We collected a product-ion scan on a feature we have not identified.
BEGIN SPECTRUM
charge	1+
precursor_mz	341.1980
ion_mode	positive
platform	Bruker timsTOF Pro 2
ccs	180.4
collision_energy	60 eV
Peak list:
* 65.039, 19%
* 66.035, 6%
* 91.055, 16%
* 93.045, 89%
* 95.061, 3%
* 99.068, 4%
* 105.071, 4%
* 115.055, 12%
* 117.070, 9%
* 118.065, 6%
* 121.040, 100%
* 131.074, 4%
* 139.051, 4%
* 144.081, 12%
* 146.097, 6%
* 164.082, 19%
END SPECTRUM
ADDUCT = [M+H]+
FORMULA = C19H24N4O2
SMILES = Cc1ccc(C(=O)N(C)CC2OCCN(C)C2c2ccccc2)nn1
